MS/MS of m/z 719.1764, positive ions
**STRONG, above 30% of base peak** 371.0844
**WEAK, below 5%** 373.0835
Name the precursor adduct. [2M+Na]+
Neutral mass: 348.0944
Predicted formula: C17H17FN2O3S
How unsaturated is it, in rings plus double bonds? 10
Instrument: Bruker timsTOF Pro 2
Energy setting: 20 eV
Collision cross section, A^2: 245.8
